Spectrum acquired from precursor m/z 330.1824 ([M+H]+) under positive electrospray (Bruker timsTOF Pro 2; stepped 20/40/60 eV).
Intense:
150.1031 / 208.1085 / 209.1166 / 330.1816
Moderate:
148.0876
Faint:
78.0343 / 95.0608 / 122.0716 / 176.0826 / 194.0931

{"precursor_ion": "C18H24N3O3+", "fragments": "208.1085 C10H14N3O2+; 150.1031 C8H12N3+; 148.0876 C8H10N3+", "formula": "C18H23N3O3", "rdbe": "9", "smiles": "COC(=O)C1CCn2c(nnc2C(C)Oc2cccc(C)c2C)C1"}
